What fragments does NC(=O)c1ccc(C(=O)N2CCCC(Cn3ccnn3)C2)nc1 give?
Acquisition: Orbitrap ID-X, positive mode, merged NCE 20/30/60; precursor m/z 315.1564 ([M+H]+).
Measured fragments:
strong (>30%): 78.0334 139.0499 167.0450 246.1235 257.1395
medium (5-30%): 44.0129 81.0697 178.0610 192.0767 203.0926 287.1501 315.1559
weak (<5%): 96.0805 190.0610 229.1083 232.1079
